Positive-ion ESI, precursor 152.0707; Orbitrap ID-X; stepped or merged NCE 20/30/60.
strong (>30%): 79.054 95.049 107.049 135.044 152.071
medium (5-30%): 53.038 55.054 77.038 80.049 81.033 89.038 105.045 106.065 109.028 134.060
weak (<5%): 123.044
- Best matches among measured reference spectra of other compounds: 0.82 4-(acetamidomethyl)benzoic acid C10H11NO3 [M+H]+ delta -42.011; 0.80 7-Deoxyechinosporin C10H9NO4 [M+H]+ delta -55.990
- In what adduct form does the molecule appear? [M+H-H2O]+
- Suggest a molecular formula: C8H11NO3
- Assign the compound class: Benzenediols
- How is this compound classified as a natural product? Alkaloids; Tyrosine alkaloids; Phenylethylamines
- Resolved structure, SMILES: NCC(O)c1ccc(O)c(O)c1
- What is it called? norepinephrine
- Has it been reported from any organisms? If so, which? Vicia faba, Portulaca oleracea and others
